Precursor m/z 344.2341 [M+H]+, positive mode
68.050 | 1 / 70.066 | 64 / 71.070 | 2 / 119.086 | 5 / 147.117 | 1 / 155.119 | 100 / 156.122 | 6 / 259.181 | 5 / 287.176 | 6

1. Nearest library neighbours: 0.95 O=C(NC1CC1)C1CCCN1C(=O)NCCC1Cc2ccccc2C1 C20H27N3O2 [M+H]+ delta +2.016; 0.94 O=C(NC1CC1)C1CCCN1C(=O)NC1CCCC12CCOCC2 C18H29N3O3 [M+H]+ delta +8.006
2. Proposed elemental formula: C20H29N3O2
3. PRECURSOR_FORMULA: C20H30N3O2+
4. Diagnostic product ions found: 70.066 = pyrrolinium (proline/pyrrolidine immonium)
5. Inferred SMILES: Cc1ccc(CC(C)NC(=O)N2CCCC2C(=O)NC2CC2)c(C)c1
6. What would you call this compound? N2-cyclopropyl-N1-[1-(2,4-dimethylphenyl)propan-2-yl]pyrrolidine-1,2-dicarboxamide
7. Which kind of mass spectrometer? Bruker timsTOF Pro 2
8. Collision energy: 20/40/60 eV combined
9. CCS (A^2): 184.2
